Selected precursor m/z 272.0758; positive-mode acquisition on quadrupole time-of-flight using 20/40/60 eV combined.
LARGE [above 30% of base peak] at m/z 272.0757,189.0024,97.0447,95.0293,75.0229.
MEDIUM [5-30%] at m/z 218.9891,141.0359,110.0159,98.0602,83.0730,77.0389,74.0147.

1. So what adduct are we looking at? [M+H-H2O]+
2. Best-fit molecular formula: C12H16FNO4S
3. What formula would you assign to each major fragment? 189.0024 C7H6FO3S+, 97.0447 C6H6F+, 95.0293 C6H4F+, 77.0389 C6H5+, 75.0229 C6H3+
4. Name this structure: 5-fluoro-2-methoxy-N-[(oxolan-2-yl)methyl]benzene-1-sulfonamide
5. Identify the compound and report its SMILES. COc1ccc(F)cc1S(=O)(=O)NCC1CCCO1
